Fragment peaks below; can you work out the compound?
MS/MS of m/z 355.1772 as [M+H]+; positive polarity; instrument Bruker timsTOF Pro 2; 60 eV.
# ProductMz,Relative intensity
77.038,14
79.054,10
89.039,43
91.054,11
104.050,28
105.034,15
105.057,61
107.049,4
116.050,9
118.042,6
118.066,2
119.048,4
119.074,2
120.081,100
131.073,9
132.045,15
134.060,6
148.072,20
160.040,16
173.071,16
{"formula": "C19H22N4O3", "name": "N-methyl-4-{[({[4-(methylcarbamoyl)phenyl]methyl}carbamoyl)amino]methyl}benzamide", "smiles": "CNC(=O)c1ccc(CNC(=O)NCc2ccc(C(=O)NC)cc2)cc1"}
